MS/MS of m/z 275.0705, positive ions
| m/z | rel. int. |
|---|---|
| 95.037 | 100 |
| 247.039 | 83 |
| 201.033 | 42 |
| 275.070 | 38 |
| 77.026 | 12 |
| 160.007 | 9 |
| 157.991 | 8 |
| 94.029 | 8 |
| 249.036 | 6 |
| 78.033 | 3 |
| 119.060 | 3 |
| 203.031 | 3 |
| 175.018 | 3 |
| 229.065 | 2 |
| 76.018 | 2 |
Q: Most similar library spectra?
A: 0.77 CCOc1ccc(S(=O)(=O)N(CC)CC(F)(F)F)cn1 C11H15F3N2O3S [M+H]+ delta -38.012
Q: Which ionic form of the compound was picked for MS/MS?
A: [M+H]+
Q: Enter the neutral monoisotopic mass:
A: 274.0623
Q: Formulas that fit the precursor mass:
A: C10H14N2O5S (+3.2 ppm), C12H15ClO5 (+8.8 ppm), C7H18N2O5S2 (-9.1 ppm), C10H17ClF2O2S (+9.6 ppm); 46 CHNOPSFCl formulas within 10 ppm
Q: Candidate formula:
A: C10H14N2O5S
Q: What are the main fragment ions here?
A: 247.039 C8H11N2O5S+, 201.033 C7H9N2O3S+, 95.037 C5H5NO+
Q: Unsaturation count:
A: 5
Q: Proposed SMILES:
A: CCOc1ccc(S(=O)(=O)NC(C)C(=O)O)cn1
Q: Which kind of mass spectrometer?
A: Bruker timsTOF Pro 2
Q: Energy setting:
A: 20/40/60 eV combined
Q: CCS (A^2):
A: 158.6
